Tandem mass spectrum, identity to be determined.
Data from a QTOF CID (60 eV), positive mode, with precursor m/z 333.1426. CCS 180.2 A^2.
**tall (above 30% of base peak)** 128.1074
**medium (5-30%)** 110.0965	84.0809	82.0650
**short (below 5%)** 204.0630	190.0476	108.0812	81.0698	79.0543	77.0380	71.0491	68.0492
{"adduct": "[M+H]+", "formula": "C15H19F3N2O3", "smiles": "CC(C(=O)Nc1ccc(OC(F)(F)F)cc1)N1CCC(O)CC1"}
